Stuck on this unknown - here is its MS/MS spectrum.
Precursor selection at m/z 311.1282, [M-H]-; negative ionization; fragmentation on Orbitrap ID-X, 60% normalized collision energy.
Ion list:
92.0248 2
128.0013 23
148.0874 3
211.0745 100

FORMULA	C14H21ClN4O2
SMILES	CC(C)(C)OC(=O)N1CCC(Nc2cc(Cl)ncn2)CC1
